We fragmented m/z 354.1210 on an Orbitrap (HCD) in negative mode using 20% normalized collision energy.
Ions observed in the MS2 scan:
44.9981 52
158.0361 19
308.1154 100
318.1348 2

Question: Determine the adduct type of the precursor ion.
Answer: [M+HCOO]-
Question: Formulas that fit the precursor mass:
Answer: C8H17ClFN9O (-0.2 ppm), C16H15N5O2 (+0.7 ppm), C11H15F4N5O (+4.9 ppm); 15 CHNOPSFCl formulas within 5 ppm
Question: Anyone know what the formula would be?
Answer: C16H15N5O2
Question: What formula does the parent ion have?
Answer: C17H16N5O4-
Question: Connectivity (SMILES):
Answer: COc1cc(N2CCN(c3ccc(C#N)cn3)CC2=O)ccn1
Question: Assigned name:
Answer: 6-[4-(2-Methoxypyridin-4-yl)-3-oxopiperazin-1-yl]pyridine-3-carbonitrile
